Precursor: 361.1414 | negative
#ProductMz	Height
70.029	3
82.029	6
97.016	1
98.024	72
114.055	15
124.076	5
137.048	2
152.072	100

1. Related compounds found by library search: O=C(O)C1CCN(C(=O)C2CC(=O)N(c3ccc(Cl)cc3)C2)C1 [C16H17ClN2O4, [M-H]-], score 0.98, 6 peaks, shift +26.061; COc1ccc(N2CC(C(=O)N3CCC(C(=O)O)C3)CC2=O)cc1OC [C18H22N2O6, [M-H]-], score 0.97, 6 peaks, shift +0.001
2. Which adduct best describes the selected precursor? [M-H]-
3. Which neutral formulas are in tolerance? C18H22N2O6 (+2.5 ppm), C10H25F2N6O2PS (+5.9 ppm), C13H20F2N6O4 (-7.5 ppm), C14H23F5N2OS (+9.8 ppm); 88 CHNOPSFCl formulas within 10 ppm
4. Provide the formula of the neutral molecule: C18H22N2O6
5. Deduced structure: COc1cc(OC)cc(N2CC(C(=O)N3CCC(C(=O)O)C3)CC2=O)c1
6. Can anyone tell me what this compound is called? 1-[1-(3,5-dimethoxyphenyl)-5-oxopyrrolidine-3-carbonyl]pyrrolidine-3-carboxylic acid
7. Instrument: Bruker timsTOF Pro 2
8. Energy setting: 40 eV
9. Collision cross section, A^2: 185.0
